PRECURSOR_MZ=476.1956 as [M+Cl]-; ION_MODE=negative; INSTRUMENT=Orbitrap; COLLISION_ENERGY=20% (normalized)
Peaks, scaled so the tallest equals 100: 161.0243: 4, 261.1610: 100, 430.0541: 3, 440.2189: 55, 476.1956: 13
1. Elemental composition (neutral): C24H31N3O5
2. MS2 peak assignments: 440.2189 C24H30N3O5-, 261.1610 C15H21N2O2-, 161.0243 C9H5O3-
3. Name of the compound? N1-(3,5-DIMETHOXYPHENYL)-N3-[(3-METHOXYPHENYL)METHYL]-3-METHYLPIPERIDINE-1,3-DICARBOXAMIDE
4. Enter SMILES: COc1cccc(CNC(=O)C2(C)CCCN(C(=O)Nc3cc(OC)cc(OC)c3)C2)c1
